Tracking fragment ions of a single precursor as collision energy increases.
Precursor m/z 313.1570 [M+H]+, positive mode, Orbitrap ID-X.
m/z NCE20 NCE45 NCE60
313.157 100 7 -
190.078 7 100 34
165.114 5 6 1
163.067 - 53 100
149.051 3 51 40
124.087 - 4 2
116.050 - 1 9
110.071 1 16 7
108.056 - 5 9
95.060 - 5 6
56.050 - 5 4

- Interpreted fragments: 190.078 C10H9FN3+, 149.051 C8H6FN2+, 110.071 C5H8N3+
- Molecular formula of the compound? C16H17FN6
- Structure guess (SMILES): Cn1cc(N2CCN(c3ncnc4c(F)cccc34)CC2)cn1
